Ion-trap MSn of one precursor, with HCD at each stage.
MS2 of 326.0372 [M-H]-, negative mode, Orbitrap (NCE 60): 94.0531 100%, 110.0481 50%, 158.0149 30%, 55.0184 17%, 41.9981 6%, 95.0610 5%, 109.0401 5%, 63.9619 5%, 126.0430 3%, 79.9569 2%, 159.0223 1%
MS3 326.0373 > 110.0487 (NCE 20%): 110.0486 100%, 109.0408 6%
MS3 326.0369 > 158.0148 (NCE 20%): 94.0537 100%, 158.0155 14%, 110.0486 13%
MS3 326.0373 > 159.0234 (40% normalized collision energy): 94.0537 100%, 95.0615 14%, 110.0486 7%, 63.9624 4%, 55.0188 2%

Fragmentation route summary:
C13H13ClN3O3S- -(C8H6ClNO)-> C5H7N2O2S-
Question: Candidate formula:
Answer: C13H14ClN3O3S
Question: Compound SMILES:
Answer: Cc1n[nH]c(C)c1S(=O)(=O)N1CCOc2ccc(Cl)cc21
